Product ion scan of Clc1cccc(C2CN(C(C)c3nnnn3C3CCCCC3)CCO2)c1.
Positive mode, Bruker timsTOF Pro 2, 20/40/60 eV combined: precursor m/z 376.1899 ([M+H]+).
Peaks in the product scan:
m/z: 224.085 Int.: 1000 <C12H15ClNO+>
m/z: 226.087 Int.: 74
m/z: 153.115 Int.: 66 <C7H13N4+>
m/z: 145.088 Int.: 65 <C10H11N+>
m/z: 128.061 Int.: 62 <C10H8+>
m/z: 294.110 Int.: 61 <C13H17ClN5O+>
m/z: 189.116 Int.: 58
m/z: 196.056 Int.: 58
m/z: 206.077 Int.: 52
m/z: 180.059 Int.: 46
m/z: 181.060 Int.: 40
CCS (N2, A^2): 274.6
